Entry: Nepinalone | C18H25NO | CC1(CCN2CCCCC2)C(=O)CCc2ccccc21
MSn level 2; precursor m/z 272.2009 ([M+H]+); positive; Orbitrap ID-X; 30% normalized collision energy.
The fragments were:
strong (>30%): 187.1119 [C13H15O+]
medium (5-30%): 86.0964 [C5H12N+] 272.2013 [C18H26NO+]
weak (<5%): 43.0180 [C2H3O+] 159.0807 [C11H11O+]
